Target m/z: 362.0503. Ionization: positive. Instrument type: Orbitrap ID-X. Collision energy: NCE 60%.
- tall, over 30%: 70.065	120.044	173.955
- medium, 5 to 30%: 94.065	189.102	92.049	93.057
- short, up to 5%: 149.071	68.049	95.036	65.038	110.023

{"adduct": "[M+H]+", "formula": "C16H16BrN3O2", "rdbe": "10", "groups": "amide; pyridine; pyrrolidine; aryl bromide", "smiles": "O=C(Cc1cccnc1)N1CCC(Oc2ccncc2Br)C1"}
